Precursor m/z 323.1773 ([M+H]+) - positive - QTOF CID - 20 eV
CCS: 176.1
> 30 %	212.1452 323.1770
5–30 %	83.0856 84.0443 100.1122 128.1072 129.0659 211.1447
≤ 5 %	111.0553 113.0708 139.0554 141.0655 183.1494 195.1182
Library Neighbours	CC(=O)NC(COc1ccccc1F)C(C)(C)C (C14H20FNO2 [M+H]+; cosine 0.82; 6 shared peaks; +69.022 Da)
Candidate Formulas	C18H27O3P (+0.8 ppm), C17H23FN2O3 (+2.3 ppm), C15H28FO4P (-2.8 ppm), C10H20F2N8O2 (+7.1 ppm), C17H26ClF3 (+7.8 ppm); 29 CHNOPSFCl formulas within 10 ppm
Formula	C17H23FN2O3
Fragments	212.1452 C12H19FNO+; 129.0659 C5H9N2O2+; 100.1122 C6H14N+; 84.0443 C4H6NO+; 83.0856 C6H11+
Smiles	CC(C)(C)C(COc1ccccc1F)NC(=O)C1CCC(=O)N1
Name	N-[1-(2-fluorophenoxy)-3,3-dimethylbutan-2-yl]-5-oxopyrrolidine-2-carboxamide
